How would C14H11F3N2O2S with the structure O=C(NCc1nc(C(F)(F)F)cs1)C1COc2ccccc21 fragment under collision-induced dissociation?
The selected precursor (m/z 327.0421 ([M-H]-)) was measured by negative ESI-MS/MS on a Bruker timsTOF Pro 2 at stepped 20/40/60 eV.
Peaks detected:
m/z	intensidad [%]	asignación
81.9763	90
117.0344	3	C8H5O-
119.0509	47
124.9668	2
131.9728	24	C4F2NS-
133.0300	62
147.0446	3	C9H7O2-
151.9789	100	C4HF3NS-
174.0552	12	C10H8NO2-
206.9850	18	C6H2F3N2OS-
284.0357	5	C13H9F3NOS-
309.0300	3	C14H8F3N2OS-
327.0424	42	C14H10F3N2O2S-
